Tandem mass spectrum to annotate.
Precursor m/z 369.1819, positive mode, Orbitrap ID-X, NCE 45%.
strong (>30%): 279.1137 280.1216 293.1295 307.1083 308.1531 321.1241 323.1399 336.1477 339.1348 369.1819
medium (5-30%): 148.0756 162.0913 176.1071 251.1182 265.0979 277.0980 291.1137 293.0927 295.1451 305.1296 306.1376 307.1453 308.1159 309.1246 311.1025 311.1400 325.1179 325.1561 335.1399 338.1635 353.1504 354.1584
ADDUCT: [M+H]+
FORMULA: C21H24N2O4
SMILES: CCOc1ccc(-c2cn(C)nc2-c2cc(OC)c(OC)c(OC)c2)cc1
NAME: Tubulin inhibitor 1
